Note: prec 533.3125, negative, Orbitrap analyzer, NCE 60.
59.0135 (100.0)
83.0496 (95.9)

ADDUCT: [M-H]-
NEUTRAL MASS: 534.3193
FORMULA: C30H46O8
FRAGMENTS: 83.0496 C5H7O-, 59.0135 C2H3O2-
SMILES: CC1(CO)CC(O)C2(C(=O)O)CCC34CC3(C=CC3C5(C)C(O)C(O)C(O)C(C)(CO)C5CCC34C)C2C1
